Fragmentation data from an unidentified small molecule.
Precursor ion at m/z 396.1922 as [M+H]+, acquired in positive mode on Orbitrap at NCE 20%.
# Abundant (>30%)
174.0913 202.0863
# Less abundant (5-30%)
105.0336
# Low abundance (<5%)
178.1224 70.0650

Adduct [M+H]+ -> M = 396.1922 - 1.0073 = 395.1849 Da
Mass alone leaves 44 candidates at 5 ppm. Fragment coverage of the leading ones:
C15H25N9O2S -0.7 ppm, 100%
C22H25N3O4 +1.1 ppm, 100%
C19H26FN3O5 -1.8 ppm, 100%
C20H30NO5P -3.1 ppm, 100%
C17H26ClN7O2 +3.2 ppm, 100%
Result: C22H25N3O4 (+1.1 ppm, RDBE 12). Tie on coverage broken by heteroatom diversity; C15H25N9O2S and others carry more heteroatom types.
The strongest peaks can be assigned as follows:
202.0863 C12H12NO2+, loss of C10H14N2O2
174.0913 C11H12NO+, loss of C11H14N2O3
105.0336 C7H5O+, loss of C15H21N3O3; benzoyl
Record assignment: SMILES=O=C(NC1CCN(C(=O)c2ccoc2)CC1)C1CCCN1C(=O)c1ccccc1; formula=C22H25N3O4
